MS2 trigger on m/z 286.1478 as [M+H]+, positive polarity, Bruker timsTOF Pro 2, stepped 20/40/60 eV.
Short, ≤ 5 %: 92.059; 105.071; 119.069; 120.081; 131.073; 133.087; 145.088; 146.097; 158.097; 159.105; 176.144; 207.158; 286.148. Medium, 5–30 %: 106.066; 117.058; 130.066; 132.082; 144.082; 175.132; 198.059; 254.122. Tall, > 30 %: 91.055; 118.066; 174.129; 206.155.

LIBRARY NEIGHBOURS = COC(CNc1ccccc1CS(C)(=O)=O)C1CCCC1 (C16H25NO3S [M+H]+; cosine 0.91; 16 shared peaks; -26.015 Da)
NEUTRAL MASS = 285.1399
FORMULA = C14H23NO3S
FRAGMENTS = 206.155 C13H20NO+; 174.129 C12H16N+; 118.066 C8H8N+
DIAGNOSTIC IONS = 91.055 = benzyl/tropylium
RDBE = 4
SMILES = O(C)C(CCC)CNc1ccccc1CS(C)(=O)=O
